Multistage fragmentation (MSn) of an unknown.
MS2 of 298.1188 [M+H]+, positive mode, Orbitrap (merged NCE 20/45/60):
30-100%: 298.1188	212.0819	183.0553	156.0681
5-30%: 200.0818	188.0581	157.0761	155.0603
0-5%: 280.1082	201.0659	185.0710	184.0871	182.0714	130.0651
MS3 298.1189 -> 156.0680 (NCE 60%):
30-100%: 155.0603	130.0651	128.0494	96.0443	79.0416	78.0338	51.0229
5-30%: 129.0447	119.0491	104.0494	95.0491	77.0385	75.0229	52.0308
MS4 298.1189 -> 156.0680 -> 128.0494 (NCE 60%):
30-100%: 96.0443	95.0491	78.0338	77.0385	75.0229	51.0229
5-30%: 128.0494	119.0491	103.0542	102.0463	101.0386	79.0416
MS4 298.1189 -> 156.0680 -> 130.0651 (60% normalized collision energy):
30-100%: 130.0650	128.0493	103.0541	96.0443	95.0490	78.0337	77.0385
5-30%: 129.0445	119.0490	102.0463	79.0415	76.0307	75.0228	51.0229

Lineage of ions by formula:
C16H16N3O3+ -(C6H8NO3)-> C10H8N2+ -(CH2N)-> C9H6N+
C16H16N3O3+ -(C6H8NO3)-> C10H8N2+ -(CN)-> C9H8N+
{"formula": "C16H15N3O3", "smiles": "C(=O)(O)C1(CNC(=O)c2ccc(-c3ccccn3)nc2)CC1"}
